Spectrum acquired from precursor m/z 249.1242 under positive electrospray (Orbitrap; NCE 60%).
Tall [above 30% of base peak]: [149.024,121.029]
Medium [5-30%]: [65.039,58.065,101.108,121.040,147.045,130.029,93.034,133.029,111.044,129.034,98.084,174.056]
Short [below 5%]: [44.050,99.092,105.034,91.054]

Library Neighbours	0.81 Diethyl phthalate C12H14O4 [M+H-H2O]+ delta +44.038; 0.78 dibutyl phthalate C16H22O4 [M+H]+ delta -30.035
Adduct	[M+H]+
Neutral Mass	248.1161
Candidate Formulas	C10H17FN2O4 (-1.3 ppm), C11H21O4P (-3.3 ppm), C13H16N2O3 (+3.3 ppm), C12H21ClO3 (-4.0 ppm), C11H18F2N2S (+4.2 ppm)
Formula	C13H16N2O3
Precursor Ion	C13H17N2O3+
Smiles	c1(C(=O)N2CCN(C)CC2)ccccc1C(=O)O
